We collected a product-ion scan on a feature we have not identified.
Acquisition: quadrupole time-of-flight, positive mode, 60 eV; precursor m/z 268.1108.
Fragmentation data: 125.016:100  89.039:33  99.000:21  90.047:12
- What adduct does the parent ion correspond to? [M+H]+
- How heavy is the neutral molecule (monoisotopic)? 267.1026
- Determine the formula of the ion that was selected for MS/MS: C14H19ClNO2+
- Base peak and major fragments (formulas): 125.016 C7H6Cl+; 90.047 C7H6+; 89.039 C7H5+
- Fragment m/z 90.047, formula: C7H6+
- Mass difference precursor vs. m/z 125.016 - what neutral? C7H13NO2
- Which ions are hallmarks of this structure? 125.016 = chlorobenzyl
- Molecular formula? C14H18ClNO2
- What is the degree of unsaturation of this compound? 6
- Functional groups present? carboxylic acid; tertiary amine; benzene ring; aryl chloride
- Report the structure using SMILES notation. O=C(O)CN(Cc1ccccc1Cl)C1CCCC1
